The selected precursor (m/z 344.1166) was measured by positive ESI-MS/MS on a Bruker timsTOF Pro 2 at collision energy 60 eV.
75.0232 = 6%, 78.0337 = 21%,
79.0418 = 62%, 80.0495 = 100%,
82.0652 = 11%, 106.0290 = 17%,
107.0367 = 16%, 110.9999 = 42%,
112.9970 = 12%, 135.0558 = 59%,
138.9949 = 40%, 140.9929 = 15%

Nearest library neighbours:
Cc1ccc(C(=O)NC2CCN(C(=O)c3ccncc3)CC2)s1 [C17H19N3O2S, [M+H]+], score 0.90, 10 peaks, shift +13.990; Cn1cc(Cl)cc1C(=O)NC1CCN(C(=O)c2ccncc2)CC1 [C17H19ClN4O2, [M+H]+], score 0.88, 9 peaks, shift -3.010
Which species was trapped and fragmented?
[M+H]+
Possible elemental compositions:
C18H18ClN3O2 (+1.7 ppm), C17H18N3O3P (+2.2 ppm), C16H22FNO2S2 (+5.0 ppm), C11H14F5N5O2 (+7.5 ppm), C11H23ClN3O5P (+8.6 ppm); 66 CHNOPSFCl formulas within 10 ppm
State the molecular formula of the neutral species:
C18H18ClN3O2
Key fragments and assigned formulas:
138.9949 C7H4ClO+; 135.0558 C7H7N2O+; 110.9999 C6H4Cl+; 106.0290 C6H4NO+; 82.0652 C5H8N+; 80.0495 C5H6N+; 79.0418 C5H5N+; 78.0337 C5H4N+
Give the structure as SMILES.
O=C(NC1CCN(C(=O)c2ccncc2)CC1)c1ccccc1Cl
So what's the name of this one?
2-chloro-N-[1-(pyridine-4-carbonyl)piperidin-4-yl]benzamide
